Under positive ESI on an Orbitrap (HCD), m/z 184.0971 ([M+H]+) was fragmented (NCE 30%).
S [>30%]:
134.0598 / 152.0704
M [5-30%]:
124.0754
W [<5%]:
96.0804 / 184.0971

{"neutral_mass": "183.0895", "precursor_ion": "C9H14NO3+", "fragments": "152.0704 C8H10NO2+; 134.0598 C8H8NO+; 124.0754 C7H10NO+", "neutral_losses": "CH4O (methanol) to 152.0704", "formula": "C9H13NO3", "rdbe": "4", "class": "Pyridines and derivatives", "np_class": "Alkaloids; Nicotinic acid alkaloids", "groups": "phenol, alcohol, methoxy, pyridine", "smiles": "c1(COC)c(CO)cnc(C)c1O", "name": "Ginkgotoxin", "reported_from": "Ginkgo biloba"}
